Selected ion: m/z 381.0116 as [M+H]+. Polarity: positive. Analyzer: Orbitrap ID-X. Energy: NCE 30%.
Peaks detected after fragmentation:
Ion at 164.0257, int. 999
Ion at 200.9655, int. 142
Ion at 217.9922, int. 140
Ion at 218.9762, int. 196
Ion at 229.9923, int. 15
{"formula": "C15H14BrClN4O", "smiles": "Cc1c(Br)c(C(=O)NCc2cc3cc(Cl)ccc3[nH]2)nn1C"}
